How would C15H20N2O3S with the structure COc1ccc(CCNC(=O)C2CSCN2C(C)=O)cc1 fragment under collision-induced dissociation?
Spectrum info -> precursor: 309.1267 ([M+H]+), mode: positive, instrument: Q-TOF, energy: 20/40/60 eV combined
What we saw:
88.023 100 C3H6NS+
103.055 3 C8H7+
105.071 8 C8H9+
130.033 49 C5H8NOS+
135.081 35 C9H11O+
152.108 5 C9H14NO+
158.028 37 C6H8NO2S+
164.108 5 C10H14NO+
250.090 10 C13H16NO2S+
267.117 26 C13H19N2O2S+
Collision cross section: 165.2
